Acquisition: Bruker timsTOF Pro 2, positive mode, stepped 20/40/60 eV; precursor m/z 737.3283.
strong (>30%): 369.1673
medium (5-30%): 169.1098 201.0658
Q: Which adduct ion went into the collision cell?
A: [2M+H]+
Q: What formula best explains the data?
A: C18H20N6O3
Q: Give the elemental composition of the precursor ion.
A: C36H41N12O6+
Q: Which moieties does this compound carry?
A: amide; methoxy; benzene ring; piperidine; pyrazole
Q: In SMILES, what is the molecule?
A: COc1cccc(-c2cc(C(=O)N3CCCC(c4nc(=O)[nH][nH]4)C3)[nH]n2)c1
